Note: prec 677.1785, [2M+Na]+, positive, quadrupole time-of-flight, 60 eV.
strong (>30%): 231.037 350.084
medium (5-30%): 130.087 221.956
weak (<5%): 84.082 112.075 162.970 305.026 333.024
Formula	C13H12F3N5O2
Smiles	O=C1C(n2nnn(-c3ccccc3)c2=O)CCN1CC(F)(F)F
